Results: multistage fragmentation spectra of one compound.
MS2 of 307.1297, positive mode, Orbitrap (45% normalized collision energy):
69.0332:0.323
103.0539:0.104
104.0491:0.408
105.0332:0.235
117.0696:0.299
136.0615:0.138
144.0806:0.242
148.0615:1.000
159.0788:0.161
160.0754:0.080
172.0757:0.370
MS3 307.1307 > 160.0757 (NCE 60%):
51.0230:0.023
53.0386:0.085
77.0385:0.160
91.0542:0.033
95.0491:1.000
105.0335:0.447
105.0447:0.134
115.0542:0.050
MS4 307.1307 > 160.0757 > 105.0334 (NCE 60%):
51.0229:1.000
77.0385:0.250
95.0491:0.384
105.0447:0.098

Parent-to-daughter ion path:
C16H15N6O+ -(C6H5N5)-> C10H10NO+ -(C3H5N)-> C7H5O+
Q: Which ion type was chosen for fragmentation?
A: [M+H]+
Q: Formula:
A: C16H14N6O
Q: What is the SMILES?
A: c1ccc(-c2nc(CCNc3ncnc4[nH]ncc34)co2)cc1
